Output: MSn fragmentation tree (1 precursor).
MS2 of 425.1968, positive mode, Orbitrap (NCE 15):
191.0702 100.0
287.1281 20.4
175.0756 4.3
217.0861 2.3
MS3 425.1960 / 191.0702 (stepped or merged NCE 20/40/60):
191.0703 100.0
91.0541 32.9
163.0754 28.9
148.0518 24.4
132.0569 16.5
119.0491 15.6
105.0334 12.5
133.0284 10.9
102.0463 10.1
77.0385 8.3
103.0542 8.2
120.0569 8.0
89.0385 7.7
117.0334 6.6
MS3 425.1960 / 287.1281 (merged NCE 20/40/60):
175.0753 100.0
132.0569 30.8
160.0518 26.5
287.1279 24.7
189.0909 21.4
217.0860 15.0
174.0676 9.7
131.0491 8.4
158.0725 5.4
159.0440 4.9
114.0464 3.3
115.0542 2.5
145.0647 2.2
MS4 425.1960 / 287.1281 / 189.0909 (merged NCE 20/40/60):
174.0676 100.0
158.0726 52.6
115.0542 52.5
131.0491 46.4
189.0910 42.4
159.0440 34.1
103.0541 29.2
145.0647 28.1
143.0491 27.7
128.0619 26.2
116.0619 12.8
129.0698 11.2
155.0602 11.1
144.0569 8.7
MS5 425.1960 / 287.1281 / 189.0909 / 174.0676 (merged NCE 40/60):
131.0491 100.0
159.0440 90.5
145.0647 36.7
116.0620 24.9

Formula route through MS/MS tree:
C25H29O6+, minus C14H18O3 gives C11H11O3+
C25H29O6+, minus C8H10O2 gives C17H19O4+, minus C5H6O2 gives C12H13O2+, minus CH3 gives C11H10O2+
{"adduct": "[M+H]+", "formula": "C25H28O6", "smiles": "COc1ccc(C=CC(=O)C(C)(C)C(=O)C=Cc2ccc(OC)c(OC)c2)cc1OC", "name": "FLLL31"}
